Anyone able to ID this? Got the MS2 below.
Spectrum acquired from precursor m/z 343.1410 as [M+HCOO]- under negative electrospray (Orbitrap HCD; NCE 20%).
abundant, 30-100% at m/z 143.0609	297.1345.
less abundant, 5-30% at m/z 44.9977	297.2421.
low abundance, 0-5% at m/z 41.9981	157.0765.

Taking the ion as [M+HCOO]-, the neutral mass is 343.1410 - 44.9982 = 298.1428 Da.
There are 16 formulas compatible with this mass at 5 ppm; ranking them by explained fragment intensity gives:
C16H18N4O2 -0.6 ppm, 96%
C8H22N6O4S +1.6 ppm, 96%
C11H19ClN8 +2.3 ppm, 96%
Fragment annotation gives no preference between C16H18N4O2 and C11H19ClN8; C16H18N4O2 is the formula (-0.6 ppm, RDBE 10).
Peak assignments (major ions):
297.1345 C16H17N4O2-, loss of formic acid from the adduct (CH2O2)
143.0609 C9H7N2-, loss of C8H12N2O4
These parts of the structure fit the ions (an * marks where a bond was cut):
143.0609 *Nc1ccc2cnccc2c1
These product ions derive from O=C(NCC(=O)N1CCCC1)Nc1ccc2cnccc2c1, molecular formula C16H18N4O2.
Chemical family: Carboxylic acids and derivatives / Amino acids, peptides, and analogues
